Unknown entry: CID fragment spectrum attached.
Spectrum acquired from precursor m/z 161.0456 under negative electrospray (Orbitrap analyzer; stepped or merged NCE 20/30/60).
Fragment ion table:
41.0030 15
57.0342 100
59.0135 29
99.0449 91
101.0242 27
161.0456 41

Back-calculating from [M-H]-, 161.0456 + 1.0073 yields a neutral mass of 162.0529 Da.
Tolerance 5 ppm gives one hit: C6H10O5, mass error +0.3 ppm, RDBE 2.
Diagnostic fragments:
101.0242 C4H5O3-, loss of acetic acid (C2H4O2)
99.0449 C5H7O2-, loss of CH2O3
59.0135 C2H3O2-, loss of C4H6O3; acetate or sugar cross-ring ion
57.0342 C3H5O-, loss of C3H4O4
41.0030 C2HO-, loss of C4H8O4
Which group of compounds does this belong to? Fatty acids and conjugates
Here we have Meglutol, C6H10O5, whose SMILES is CC(O)(CC(=O)O)CC(=O)O.
